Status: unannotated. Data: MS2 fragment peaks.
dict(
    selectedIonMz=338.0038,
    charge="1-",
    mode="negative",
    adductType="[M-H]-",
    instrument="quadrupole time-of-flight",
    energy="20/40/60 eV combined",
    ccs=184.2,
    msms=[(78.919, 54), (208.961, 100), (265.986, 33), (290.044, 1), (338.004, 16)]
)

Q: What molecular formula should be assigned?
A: C14H14BrNO4
Q: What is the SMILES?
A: Cc1cc(Br)c2oc(C(=O)N(C)CCC(=O)O)cc2c1
Q: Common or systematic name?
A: 3-[1-(7-bromo-5-methyl-1-benzofuran-2-yl)-N-methylformamido]propanoic acid
